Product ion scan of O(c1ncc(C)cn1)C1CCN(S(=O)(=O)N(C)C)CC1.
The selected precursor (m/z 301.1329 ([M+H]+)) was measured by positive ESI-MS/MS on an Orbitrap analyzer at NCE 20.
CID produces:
>30%	191.085 [C7H15N2O2S+] 137.038 [C3H9N2O2S+] 111.055 [C5H7N2O+]
5-30%	189.069 [C7H13N2O2S+]
<5%	108.011 [C2H6NO2S+] 148.042 [C5H10NO2S+] 301.132 [C12H21N4O3S+] 205.061 218.060
